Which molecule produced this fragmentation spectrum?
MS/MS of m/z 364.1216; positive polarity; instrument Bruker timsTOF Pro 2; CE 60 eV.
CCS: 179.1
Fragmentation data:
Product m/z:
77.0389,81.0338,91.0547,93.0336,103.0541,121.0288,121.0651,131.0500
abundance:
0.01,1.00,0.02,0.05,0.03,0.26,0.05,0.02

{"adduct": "[M+H]+", "formula": "C18H21NO5S", "smiles": "CCOc1ccccc1C(=O)N(Cc1ccco1)C1CCS(=O)(=O)C1"}
